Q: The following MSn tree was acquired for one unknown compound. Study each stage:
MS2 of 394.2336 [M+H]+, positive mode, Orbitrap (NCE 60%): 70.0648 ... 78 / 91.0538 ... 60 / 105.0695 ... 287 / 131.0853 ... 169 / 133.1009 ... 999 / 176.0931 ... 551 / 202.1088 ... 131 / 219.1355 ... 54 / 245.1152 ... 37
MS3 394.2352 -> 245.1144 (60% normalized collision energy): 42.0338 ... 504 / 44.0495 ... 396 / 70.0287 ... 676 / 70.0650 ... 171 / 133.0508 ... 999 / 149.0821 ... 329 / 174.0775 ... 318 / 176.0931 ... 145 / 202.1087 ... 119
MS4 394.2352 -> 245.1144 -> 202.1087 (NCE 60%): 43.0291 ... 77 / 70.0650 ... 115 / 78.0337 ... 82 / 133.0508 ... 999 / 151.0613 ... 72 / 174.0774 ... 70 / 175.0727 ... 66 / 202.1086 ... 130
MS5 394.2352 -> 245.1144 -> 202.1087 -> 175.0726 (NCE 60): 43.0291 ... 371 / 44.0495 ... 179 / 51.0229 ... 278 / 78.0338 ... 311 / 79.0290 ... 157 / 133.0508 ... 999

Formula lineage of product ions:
C21H28N7O+ -(C10H15N)-> C11H13N6O+ -(CHNO)-> C10H12N5+
FORMULA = C21H27N7O
SMILES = Cc1cc(C)cc(C(C)NC(=O)N2CCN(c3ncnc4c3cnn4C)CC2)c1
